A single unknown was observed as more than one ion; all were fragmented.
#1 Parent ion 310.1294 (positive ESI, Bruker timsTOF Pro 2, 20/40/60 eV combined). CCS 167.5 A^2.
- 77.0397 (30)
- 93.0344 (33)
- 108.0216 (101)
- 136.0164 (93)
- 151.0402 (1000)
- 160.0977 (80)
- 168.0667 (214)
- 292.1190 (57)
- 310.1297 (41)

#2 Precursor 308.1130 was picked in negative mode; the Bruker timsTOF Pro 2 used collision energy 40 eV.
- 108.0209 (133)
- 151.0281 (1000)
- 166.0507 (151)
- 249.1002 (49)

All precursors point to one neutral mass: 309.1221 from 310.1294 as [M+H]+; 309.1203 from 308.1130 as [M-H]-.
- Formula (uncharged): C15H19NO6
- Determine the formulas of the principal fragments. from the [M+H]+ precursor, 292.1190 C15H18NO5+; 168.0667 C8H10NO3+; 160.0977 C7H14NO3+; 151.0402 C8H7O3+; 108.0216 C6H4O2+
- Any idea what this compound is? 2-[4-(2-hydroxy-3-methoxybenzamido)oxan-4-yl]acetic acid
- Annotated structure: O=C(NC1(CC(=O)O)CCOCC1)c1cccc(OC)c1O
